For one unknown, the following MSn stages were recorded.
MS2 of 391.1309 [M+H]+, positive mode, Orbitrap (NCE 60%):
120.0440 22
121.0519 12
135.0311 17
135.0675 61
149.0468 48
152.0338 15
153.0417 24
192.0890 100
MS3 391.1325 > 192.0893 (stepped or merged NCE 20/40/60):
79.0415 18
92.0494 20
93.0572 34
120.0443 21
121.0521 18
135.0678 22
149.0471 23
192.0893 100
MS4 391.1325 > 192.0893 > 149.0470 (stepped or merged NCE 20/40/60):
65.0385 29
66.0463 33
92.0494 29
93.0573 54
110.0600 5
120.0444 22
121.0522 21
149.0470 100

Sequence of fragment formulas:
C19H23N2O5S+ -(C9H11O3S)-> C10H12N2O2+ -(C2H5N)-> C8H7NO2+
1. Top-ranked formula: C19H22N2O5S
2. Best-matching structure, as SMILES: O1CCN(C)C(=O)c2cc(NS(=O)(=O)c3cc(C)c(C)cc3OC)ccc21
